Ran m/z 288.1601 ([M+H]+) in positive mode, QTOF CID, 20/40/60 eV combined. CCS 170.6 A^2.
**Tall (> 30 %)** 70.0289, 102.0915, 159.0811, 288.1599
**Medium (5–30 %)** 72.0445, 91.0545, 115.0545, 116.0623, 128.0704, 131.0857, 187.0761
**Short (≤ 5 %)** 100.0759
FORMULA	C17H21NO3
SMILES	Cc1ccc2c(CC(=O)N3CCOCC3C)coc2c1C
